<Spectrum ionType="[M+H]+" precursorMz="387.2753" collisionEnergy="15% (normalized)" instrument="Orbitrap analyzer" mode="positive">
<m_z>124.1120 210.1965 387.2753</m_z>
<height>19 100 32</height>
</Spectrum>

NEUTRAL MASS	386.2682
PRECURSOR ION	C22H35N4O2+
FORMULA	C22H34N4O2
SMILES	COc1cccc(CCNC(=O)N2CCN(C3CC4CCC(C3)N4C)CC2)c1
NAME	N-[2-(3-methoxyphenyl)ethyl]-4-{8-methyl-8-azabicyclo[3.2.1]octan-3-yl}piperazine-1-carboxamide
